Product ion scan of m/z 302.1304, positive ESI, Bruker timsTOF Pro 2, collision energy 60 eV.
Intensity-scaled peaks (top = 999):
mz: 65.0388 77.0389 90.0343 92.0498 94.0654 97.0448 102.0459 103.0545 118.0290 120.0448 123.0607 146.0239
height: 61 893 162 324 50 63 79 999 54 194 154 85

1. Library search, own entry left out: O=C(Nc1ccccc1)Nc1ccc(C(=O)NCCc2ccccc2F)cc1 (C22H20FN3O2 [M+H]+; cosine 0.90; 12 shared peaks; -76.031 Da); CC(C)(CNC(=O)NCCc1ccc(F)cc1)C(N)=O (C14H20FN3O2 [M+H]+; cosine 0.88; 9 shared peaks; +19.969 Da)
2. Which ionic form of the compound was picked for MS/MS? [M+H]+
3. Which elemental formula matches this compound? C16H16FN3O2
4. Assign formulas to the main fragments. 146.0239 C8H4NO2+, 123.0607 C8H8F+, 120.0448 C7H6NO+, 103.0545 C8H7+, 97.0448 C6H6F+, 92.0498 C6H6N+, 90.0343 C6H4N+, 77.0389 C6H5+
5. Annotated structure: NC(=O)Nc1ccc(C(=O)NCCc2ccc(F)cc2)cc1
